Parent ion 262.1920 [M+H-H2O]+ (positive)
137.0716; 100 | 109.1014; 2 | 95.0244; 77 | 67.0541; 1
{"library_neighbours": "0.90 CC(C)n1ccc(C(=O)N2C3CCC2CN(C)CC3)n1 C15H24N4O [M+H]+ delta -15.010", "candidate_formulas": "C15H25N3O2 (+2.2 ppm), C13H30NO3P (-3.7 ppm), C10H26ClN7 (+5.3 ppm), C12H29N3O2S (-9.9 ppm); 8 CHNOPSFCl formulas within 10 ppm", "formula": "C15H25N3O2", "fragments": "137.0716 C7H9N2O+; 95.0244 C4H3N2O+", "smiles": "n1(CCC)cc(C(=O)NCC2(O)CCCC2(C)C)cn1", "instrument": "Bruker timsTOF Pro 2", "collision_energy": "40 eV", "ccs": "166.7"}
